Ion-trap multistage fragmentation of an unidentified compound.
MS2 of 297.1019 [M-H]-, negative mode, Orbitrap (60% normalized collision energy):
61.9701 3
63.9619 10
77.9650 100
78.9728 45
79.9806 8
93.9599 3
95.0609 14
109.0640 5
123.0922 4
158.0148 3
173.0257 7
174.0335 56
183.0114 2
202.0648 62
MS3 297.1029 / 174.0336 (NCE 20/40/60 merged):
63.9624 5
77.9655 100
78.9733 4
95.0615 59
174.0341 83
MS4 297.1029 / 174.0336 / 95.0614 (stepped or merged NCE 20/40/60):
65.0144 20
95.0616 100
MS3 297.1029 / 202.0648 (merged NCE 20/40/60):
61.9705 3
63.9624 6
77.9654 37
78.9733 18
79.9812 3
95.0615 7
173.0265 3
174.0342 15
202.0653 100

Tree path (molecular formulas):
C12H17N4O3S-, minus C7H9NO gives C5H8N3O2S-, minus HNO2S gives C5H7N2-
C12H17N4O3S-, minus C5H5NO gives C7H12N3O2S-
{"formula": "C12H18N4O3S", "smiles": "CCn1nc(C)c(S(=O)(=O)NCCc2cnoc2)c1C"}
